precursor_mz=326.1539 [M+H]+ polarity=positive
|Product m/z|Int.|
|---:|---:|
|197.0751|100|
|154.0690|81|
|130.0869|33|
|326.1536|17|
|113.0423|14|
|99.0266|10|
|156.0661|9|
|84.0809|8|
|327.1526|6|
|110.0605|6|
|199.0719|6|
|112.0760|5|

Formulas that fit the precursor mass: C15H23N3O3S (+1.9 ppm), C17H24ClNO3 (+6.6 ppm), C17H21F2NO3 (-7.2 ppm); 37 CHNOPSFCl formulas within 10 ppm
What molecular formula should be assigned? C15H23N3O3S
Groups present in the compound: carboxylic acid; urea; piperidine; thiazole
SMILES: CC(C)(C)c1csc(CNC(=O)N2CCC(C(=O)O)CC2)n1
MS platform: Bruker timsTOF Pro 2
Collision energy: stepped 20/40/60 eV
CCS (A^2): 179.7
